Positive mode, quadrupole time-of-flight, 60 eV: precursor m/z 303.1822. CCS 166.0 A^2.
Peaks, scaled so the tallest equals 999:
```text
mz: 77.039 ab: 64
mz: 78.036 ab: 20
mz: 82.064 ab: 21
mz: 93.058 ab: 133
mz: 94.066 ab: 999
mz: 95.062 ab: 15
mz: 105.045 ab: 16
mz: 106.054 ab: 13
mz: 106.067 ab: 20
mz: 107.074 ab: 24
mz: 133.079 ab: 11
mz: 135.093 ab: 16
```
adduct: [M+H]+
formula: C16H22N4O2
smiles: Cn1cc(C2OCCCC2C(=O)NCc2cccn2C)cn1
